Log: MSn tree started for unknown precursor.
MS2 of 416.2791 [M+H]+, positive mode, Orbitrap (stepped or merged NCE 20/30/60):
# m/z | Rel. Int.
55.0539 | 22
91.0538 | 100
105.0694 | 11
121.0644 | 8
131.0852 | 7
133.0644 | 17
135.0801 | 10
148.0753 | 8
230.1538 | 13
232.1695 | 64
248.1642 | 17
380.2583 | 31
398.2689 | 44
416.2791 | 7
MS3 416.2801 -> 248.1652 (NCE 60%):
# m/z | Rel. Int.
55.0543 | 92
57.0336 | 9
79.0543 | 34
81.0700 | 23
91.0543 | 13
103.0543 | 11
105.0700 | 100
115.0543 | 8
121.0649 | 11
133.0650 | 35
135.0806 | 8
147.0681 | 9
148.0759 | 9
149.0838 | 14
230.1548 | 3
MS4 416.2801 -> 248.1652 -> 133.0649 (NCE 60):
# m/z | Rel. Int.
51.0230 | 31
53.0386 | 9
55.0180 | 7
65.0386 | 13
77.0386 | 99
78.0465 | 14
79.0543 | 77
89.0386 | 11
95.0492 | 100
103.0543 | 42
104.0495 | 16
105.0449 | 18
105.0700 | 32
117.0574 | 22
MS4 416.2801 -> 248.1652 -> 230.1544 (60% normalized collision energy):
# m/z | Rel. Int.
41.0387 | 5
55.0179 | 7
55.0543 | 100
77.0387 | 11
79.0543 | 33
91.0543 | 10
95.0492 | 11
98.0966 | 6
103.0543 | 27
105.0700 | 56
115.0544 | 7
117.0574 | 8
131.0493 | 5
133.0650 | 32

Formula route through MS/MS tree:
C25H38NO4+ -(C10H16O2)-> C15H22NO2+ -(C6H13NO)-> C9H9O+
C25H38NO4+ -(C10H16O2)-> C15H22NO2+ -(H2O)-> C15H20NO+
Question: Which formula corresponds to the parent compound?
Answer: C25H37NO4
Question: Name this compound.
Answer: salmeterol
Question: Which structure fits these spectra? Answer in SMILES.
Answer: OCc1cc(C(O)CNCCCCCCOCCCCc2ccccc2)ccc1O
